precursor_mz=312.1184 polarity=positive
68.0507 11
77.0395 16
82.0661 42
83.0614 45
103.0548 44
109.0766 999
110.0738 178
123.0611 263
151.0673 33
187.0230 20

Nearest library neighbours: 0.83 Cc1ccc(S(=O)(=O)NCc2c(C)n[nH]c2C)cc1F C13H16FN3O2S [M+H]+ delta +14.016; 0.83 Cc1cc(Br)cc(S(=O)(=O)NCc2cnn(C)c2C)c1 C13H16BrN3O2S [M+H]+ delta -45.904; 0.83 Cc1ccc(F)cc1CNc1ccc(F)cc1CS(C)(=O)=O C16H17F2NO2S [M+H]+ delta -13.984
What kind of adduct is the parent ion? [M+H]+
Candidate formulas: C13H17N3O6 (-2.0 ppm), C14H18FN3O2S (+2.4 ppm), C12H23FNO3PS (-2.9 ppm), C11H22NO7P (-7.3 ppm), C14H15F2N3O3 (+9.6 ppm); 38 CHNOPSFCl formulas within 10 ppm
Molecular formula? C14H18FN3O2S
What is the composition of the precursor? C14H19FN3O2S+
What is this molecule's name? 4-fluoro-3,5-dimethyl-N-[1-(1-methyl-1H-pyrazol-4-yl)ethyl]benzene-1-sulfonamide
Canonical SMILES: Cc1cc(S(=O)(=O)NC(C)c2cnn(C)c2)cc(C)c1F
Instrument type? Bruker timsTOF Pro 2
Which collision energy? 40 eV
Collision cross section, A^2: 178.7
